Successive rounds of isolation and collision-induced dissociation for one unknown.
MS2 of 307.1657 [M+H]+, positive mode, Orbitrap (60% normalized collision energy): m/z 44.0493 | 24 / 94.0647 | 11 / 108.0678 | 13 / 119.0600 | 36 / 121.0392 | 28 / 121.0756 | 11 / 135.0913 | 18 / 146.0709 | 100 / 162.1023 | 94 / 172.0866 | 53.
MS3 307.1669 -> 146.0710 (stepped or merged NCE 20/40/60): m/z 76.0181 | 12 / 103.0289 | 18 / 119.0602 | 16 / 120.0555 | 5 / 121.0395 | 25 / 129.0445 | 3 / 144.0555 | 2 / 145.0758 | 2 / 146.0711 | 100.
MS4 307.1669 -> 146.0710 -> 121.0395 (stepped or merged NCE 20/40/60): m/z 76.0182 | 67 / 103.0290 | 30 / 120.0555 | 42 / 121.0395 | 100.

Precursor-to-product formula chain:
C17H19N6+ -(C9H11N3)-> C8H8N3+
{"formula": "C17H18N6", "smiles": "C1CN(c2ccc(C#N)cn2)CCN1c1ccc(C2CC2)nn1"}
